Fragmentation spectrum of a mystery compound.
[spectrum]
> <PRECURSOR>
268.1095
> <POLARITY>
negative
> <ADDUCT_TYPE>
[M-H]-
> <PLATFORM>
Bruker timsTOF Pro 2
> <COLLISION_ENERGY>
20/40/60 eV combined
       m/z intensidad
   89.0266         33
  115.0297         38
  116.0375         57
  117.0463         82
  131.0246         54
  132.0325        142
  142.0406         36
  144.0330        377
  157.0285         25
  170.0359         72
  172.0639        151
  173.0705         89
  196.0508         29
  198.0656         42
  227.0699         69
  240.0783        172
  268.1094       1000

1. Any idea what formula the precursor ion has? C15H14N3O2-
2. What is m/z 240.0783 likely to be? C13H10N3O2-
3. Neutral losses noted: C2H4 (ethylene) to 240.0783
4. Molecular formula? C15H15N3O2
5. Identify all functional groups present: amide, benzene ring, imidazole, alkyne
6. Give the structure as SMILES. CC#CCNC(=O)c1ccc2[nH]c(=O)n(C3CC3)c2c1
